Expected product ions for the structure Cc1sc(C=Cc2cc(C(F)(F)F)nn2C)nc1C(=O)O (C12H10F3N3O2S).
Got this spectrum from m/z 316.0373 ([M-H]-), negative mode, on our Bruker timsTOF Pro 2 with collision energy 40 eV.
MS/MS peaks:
strong (>30%): 202.9892 218.0123 272.0471 [C11H9F3N3S-]
medium (5-30%): 173.0321 [C7H4F3N2-] 149.0181 256.0156 [C10H5F3N3S-] 78.0344
weak (<5%): 135.0166 [C4H2F3N2-] 205.0053 148.0240 70.9945 217.0043 238.0584 224.0458 172.0263 257.0251
CCS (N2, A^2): 190.4
